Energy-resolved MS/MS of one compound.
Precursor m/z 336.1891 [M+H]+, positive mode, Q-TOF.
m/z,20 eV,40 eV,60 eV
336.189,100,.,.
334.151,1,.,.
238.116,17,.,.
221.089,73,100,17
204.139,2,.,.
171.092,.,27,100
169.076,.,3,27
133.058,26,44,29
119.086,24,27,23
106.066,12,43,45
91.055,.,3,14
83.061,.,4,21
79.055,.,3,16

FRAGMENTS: 238.116 C12H14F2N3+, 221.089 C12H11F2N2+, 169.076 C11H9N2+, 133.058 C5H7F2N2+, 83.061 C4H7N2+, 79.055 C6H7+
FORMULA: C18H23F2N3O
SMILES: CC(C)(C)CC(=O)NC(Cc1nccn1C(F)F)c1ccccc1
